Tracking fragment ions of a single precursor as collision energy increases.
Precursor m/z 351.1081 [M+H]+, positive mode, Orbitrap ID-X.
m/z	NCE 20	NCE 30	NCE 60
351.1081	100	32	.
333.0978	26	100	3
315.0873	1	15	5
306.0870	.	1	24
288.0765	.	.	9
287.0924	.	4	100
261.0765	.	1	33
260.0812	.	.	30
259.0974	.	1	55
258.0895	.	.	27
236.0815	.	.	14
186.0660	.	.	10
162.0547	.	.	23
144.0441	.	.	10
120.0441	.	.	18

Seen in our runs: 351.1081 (C18H15N4O4+) tops the low-energy scan, 287.0924 (C17H11N4O+) tops the high-energy scan.
{"fragments": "333.0978 C18H13N4O3+, 315.0873 C18H11N4O2+, 287.0924 C17H11N4O+, 259.0974 C16H11N4+, 120.0441 C7H6NO+", "formula": "C18H14N4O4", "name": "Bisanilinopyrimidine, 3q", "smiles": "c1ccc(C(=O)O)c(Nc2ccnc(Nc3cccc(C(=O)O)c3)n2)c1"}
